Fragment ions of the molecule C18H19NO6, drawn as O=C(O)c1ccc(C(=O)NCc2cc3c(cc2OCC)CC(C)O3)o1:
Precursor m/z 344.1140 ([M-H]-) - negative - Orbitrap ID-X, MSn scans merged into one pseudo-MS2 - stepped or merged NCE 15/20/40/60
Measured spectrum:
{41.003 : 6; 41.998 : 84; 49.008 : 6; 64.019 : 5; 66.035 : 2; 67.019 : 33; 81.022 : 3; 109.017 : 33; 110.025 : 100; 161.061 : 16; 176.072 : 3; 243.090 : 2; 271.085 : 45; 272.093 : 7; 300.124 : 32; 344.114 : 4}
